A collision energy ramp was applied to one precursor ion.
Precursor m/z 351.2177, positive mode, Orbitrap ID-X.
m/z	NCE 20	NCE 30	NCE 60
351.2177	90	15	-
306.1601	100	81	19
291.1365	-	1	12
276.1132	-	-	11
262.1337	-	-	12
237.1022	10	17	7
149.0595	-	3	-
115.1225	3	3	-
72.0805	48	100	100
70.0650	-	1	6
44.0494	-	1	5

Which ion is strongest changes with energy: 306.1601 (C19H20N3O+) at the low end, 72.0805 (C4H10N+) at the high end.
Adduct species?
[M+H]+
What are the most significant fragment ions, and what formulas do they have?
306.1601 C19H20N3O+; 291.1365 C18H17N3O+; 276.1132 C17H14N3O+; 262.1337 C17H16N3+; 237.1022 C15H13N2O+; 72.0805 C4H10N+
Write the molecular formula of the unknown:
C21H26N4O
Any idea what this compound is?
N-[2-(DIMETHYLAMINO)ETHYL]-N-ETHYL-2-(4-METHOXYPHENYL)QUINAZOLIN-4-AMINE
Structure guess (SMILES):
CCN(CCN(C)C)c1nc(-c2ccc(OC)cc2)nc2ccccc12
